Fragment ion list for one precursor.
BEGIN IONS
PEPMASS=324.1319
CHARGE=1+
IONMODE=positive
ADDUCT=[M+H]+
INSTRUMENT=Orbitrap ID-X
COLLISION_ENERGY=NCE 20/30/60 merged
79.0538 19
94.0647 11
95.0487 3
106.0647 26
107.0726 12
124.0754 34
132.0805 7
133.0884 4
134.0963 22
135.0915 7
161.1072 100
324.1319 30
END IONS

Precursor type [M+H]+; M(neutral) = 324.1319 - 1.0073 = 323.1246 Da.
At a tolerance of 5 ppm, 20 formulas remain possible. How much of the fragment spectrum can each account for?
C16H16F3N3O +0.2 ppm, 100%
C14H13N9O +1.0 ppm, 100%
C11H14FN9O2 -2.6 ppm, 100%
C13H17F4N3O2 -3.3 ppm, 100%
While C16H16F3N3O and C14H13N9O explain an equal share of the peaks, the assignment goes to C16H16F3N3O (+0.2 ppm, RDBE 9).
What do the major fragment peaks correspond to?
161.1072 C10H13N2+, loss of C6H4F3NO
135.0915 C8H11N2+, loss of C8H6F3NO
134.0963 C9H12N+, loss of C7H5F3N2O
133.0884 C9H11N+, loss of C7H6F3N2O
132.0805 C9H10N+, loss of C7H7F3N2O
107.0726 C7H9N+, loss of C9H8F3N2O
106.0647 C7H8N+, loss of C9H9F3N2O
94.0647 C6H8N+, loss of C10H9F3N2O
Substructure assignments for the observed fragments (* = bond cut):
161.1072 *C1CN(Cc2cccc(C)n2)C1
107.0726 *Cc1cccc(C)n1
106.0647 *Cc1cccc(C)n1
94.0647 *c1cccc(C)n1
The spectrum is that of 4-({1-[(6-methylpyridin-2-yl)methyl]azetidin-3-yl}oxy)-2-(trifluoromethyl)pyridine, C16H16F3N3O, SMILES Cc1cccc(CN2CC(Oc3ccnc(C(F)(F)F)c3)C2)n1.
